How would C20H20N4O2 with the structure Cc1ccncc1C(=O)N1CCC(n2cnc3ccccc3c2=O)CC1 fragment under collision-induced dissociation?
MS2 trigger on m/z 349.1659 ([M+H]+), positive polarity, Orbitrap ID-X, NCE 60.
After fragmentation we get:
intense [> 30 %] at m/z 92.049	120.044	147.055.
moderate [5–30 %] at m/z 65.038	110.060.
faint [≤ 5 %] at m/z 84.080.
